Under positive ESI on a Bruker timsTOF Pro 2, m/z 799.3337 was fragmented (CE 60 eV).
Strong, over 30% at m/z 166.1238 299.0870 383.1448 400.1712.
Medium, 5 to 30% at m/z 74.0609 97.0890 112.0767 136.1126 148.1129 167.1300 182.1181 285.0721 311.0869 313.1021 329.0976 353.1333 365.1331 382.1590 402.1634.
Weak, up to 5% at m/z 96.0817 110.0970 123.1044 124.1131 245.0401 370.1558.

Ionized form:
[2M+H]+
Formula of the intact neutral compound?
C18H26FN3O4S
Precursor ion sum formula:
C36H53F2N6O8S2+
What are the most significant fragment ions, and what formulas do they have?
365.1331 C18H22FN2O3S+; 136.1126 C9H14N+; 97.0890 C6H11N+
Assigned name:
N-(5-{[2-(4-aminooxan-2-yl)piperidin-1-yl]sulfonyl}-2-fluorophenyl)acetamide
In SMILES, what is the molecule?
c1cc(S(=O)(=O)N2CCCCC2C2CC(N)CCO2)cc(NC(C)=O)c1F
